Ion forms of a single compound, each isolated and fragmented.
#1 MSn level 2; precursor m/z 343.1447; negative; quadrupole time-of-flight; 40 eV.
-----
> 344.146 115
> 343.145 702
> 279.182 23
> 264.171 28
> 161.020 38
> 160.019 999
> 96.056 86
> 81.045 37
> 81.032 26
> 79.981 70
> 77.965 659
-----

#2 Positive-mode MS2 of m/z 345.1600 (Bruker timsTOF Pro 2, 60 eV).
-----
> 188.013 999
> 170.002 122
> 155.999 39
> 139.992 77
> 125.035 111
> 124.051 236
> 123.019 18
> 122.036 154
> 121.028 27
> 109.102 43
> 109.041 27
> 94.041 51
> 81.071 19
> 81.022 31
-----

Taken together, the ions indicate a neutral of 344.1520 from 343.1447 as [M-H]-; 344.1527 from 345.1600 as [M+H]+.
Q: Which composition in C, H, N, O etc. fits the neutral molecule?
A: C14H24N4O4S
Q: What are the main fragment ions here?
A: from the [M-H]- precursor, 160.019 C4H6N3O2S-; 96.056 C4H6N3-; 81.045 C4H5N2-; 79.981 H2NO2S-; 77.965 NO2S-
Q: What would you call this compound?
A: N-{[1-(methoxymethyl)cyclohexyl]methyl}-1-methyl-5-sulfamoyl-1H-pyrazole-4-carboxamide
Q: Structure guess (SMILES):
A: COCC1(CNC(=O)c2cnn(C)c2S(N)(=O)=O)CCCCC1
